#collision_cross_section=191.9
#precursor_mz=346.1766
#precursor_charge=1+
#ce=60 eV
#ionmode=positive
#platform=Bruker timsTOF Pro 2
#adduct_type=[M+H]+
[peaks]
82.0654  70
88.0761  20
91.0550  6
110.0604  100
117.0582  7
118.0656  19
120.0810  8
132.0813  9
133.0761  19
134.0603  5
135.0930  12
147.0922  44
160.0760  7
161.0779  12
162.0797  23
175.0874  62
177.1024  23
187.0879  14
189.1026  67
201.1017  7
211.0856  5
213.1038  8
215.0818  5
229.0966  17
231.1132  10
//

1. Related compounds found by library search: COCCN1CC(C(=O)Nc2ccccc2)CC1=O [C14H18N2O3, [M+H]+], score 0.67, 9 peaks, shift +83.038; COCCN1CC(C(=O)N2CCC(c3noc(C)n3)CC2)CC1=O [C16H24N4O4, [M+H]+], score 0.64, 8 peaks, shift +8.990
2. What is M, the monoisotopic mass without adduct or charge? 345.1689
3. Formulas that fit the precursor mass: C18H23N3O4 (+1.4 ppm), C12H29Cl2N5O2 (-1.5 ppm), C19H24FN3S (+5.3 ppm), C15H24F5NO2 (-9.8 ppm); 48 CHNOPSFCl formulas within 10 ppm
4. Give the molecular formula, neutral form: C18H23N3O4
5. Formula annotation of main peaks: 189.1026 C11H13N2O+; 175.0874 C10H11N2O+; 147.0922 C9H11N2+; 110.0604 C6H8NO+; 82.0654 C5H8N+
6. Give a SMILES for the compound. N(C(=O)C1CC(=O)N(CCOC)C1)c1ccc2c(c1)CCC(=O)N2C
